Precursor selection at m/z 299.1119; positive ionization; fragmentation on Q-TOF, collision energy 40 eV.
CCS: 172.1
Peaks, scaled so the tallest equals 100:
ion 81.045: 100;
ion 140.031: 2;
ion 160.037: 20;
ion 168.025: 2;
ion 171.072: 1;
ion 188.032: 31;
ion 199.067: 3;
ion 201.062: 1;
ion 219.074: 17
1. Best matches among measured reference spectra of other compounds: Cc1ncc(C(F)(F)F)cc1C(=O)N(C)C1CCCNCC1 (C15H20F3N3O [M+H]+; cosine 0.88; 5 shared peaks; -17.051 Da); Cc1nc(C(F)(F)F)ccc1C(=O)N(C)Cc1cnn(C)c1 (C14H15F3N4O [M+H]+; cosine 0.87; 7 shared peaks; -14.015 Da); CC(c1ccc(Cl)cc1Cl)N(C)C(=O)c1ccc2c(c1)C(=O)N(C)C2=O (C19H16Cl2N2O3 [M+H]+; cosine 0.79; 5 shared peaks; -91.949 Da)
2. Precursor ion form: [M+H]+
3. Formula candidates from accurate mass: C13H13F3N4O (+1.6 ppm), C9H20FN4O2PS (+5.9 ppm), C10H17F3N4OS (-9.7 ppm); 39 CHNOPSFCl formulas within 10 ppm
4. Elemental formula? C13H13F3N4O
5. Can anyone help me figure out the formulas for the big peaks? 188.032 C8H5F3NO+; 160.037 C7H5F3N+; 81.045 C4H5N2+
6. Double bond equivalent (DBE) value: 8
7. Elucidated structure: Cc1nc(C(F)(F)F)ccc1C(=O)N(C)Cc1c[nH]cn1
